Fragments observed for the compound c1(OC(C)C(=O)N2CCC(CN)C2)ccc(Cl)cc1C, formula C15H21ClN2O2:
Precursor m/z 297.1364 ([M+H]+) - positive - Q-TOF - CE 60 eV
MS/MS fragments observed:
68.0510  19 <C4H6N+>
77.0395  3 <C6H5+>
80.0513  3 <C5H6N+>
82.0664  100 <C5H8N+>
84.0820  7 <C5H10N+>
89.0401  9 <C7H5+>
91.0554  3 <C7H7+>
96.0814  4 <C6H10N+>
99.0004  8 <C5H4Cl+>
105.0712  5 <C8H9+>
115.0556  2 <C9H7+>
116.0635  2 <C9H8+>
125.0164  27 <C7H6Cl+>
126.0923  4 <C7H12NO+>
141.0113  2 <C7H6ClO+>
